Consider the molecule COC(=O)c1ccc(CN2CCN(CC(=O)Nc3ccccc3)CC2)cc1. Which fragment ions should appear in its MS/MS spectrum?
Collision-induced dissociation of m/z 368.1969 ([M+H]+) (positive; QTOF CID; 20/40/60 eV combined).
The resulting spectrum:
strong (>30%): 368.198 [C21H26N3O3+] 149.060 [C9H9O2+] 247.145 [C14H19N2O2+] 121.065 [C8H9O+]
medium (5-30%): 99.092 [C5H11N2+] 204.102 [C12H14NO2+] 70.065 [C4H8N+] 97.076 [C5H9N2+] 98.084 [C5H10N2+]
weak (<5%): 91.054 [C7H7+] 163.076 [C10H11O2+]
